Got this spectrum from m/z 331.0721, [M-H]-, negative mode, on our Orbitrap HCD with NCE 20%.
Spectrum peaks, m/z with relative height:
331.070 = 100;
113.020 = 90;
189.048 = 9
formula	C17H14F2N2OS
name	N-(3-cyano-5-methyl-4,5,6,7-tetrahydro-1-benzothiophen-2-yl)-2,6-difluorobenzamide
smiles	CC1CCc2sc(NC(=O)c3c(F)cccc3F)c(C#N)c2C1
